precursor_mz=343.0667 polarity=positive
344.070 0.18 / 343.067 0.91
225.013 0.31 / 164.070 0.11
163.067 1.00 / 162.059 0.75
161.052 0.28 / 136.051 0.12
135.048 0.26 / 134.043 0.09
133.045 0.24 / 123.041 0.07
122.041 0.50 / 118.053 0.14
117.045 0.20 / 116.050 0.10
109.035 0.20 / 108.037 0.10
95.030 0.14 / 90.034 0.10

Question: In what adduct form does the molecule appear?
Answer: [M+H]+
Question: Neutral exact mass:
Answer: 342.0587
Question: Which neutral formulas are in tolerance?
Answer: C16H11FN4O2S (+2.2 ppm), C11H19Cl2F3O4 (-5.3 ppm), C15H10F4N2O3 (-9.7 ppm); 126 CHNOPSFCl formulas within 10 ppm
Question: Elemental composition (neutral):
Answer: C16H11FN4O2S
Question: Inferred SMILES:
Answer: N#Cc1ccccc1NS(=O)(=O)c1cnn(-c2ccccc2F)c1
Question: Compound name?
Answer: N-(2-cyanophenyl)-1-(2-fluorophenyl)-1H-pyrazole-4-sulfonamide
Question: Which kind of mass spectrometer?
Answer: Bruker timsTOF Pro 2
Question: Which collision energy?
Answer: 20/40/60 eV combined
Question: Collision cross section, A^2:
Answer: 173.0
